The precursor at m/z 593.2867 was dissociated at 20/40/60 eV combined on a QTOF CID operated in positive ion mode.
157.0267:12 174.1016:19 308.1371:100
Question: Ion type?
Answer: [2M+Na]+
Question: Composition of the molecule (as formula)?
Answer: C16H19N3O2
Question: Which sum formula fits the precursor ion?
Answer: C32H38N6NaO4+
Question: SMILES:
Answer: Cc1ccc(C(=O)N2CCCC(c3ccn[nH]3)C2)c(O)c1
